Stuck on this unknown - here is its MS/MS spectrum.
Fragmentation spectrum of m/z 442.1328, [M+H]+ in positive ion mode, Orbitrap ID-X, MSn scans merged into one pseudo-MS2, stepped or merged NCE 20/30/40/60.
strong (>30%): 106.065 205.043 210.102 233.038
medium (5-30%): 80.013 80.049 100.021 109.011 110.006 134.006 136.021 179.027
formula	C24H19N5O2S
smiles	CC(C(=O)Nc1ccccc1-c1cn2ccccc2n1)n1nc(-c2cccs2)ccc1=O
